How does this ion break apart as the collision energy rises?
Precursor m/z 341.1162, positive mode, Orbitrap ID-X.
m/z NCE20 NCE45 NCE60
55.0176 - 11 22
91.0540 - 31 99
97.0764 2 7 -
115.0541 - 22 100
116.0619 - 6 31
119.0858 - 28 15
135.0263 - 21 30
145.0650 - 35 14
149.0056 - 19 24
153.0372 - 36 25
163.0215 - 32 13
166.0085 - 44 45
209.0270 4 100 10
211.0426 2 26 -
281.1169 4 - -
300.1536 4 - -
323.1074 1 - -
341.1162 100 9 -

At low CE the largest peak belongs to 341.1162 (C15H21N2O5S+); by high CE, 115.0541 (C9H7+) is largest.
Ion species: [M+H]+. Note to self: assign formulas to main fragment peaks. 211.0426 C10H11O3S+, 209.0270 C10H9O3S+, 166.0085 C8H6O2S+, 163.0215 C9H7OS+, 153.0372 C8H9OS+, 145.0650 C10H9O+, 135.0263 C8H7S+, 119.0858 C9H11+. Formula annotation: C15H20N2O5S. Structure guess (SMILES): CC(C)c1ccc(C(=O)O)cc1S(=O)(=O)N1CCNC(=O)CC1.
